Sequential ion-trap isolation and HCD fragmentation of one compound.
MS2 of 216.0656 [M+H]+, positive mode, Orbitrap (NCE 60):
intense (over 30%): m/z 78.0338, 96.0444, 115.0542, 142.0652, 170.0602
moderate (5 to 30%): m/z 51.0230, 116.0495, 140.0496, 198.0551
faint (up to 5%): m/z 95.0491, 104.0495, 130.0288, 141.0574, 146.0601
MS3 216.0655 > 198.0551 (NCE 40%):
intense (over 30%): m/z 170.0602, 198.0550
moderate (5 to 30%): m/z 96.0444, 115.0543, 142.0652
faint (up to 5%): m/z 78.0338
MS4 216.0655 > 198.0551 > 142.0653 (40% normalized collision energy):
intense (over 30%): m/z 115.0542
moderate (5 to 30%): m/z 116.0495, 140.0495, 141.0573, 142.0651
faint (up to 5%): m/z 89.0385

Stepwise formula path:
C12H10NO3+ -(H2O)-> C12H8NO2+ -(C2O2)-> C10H8N+
Question: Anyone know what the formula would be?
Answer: C12H9NO3
Question: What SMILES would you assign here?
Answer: c1ccc(Oc2ccccc2C(=O)O)nc1
Question: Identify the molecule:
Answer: 2-(pyridin-2-yloxy)benzoic acid
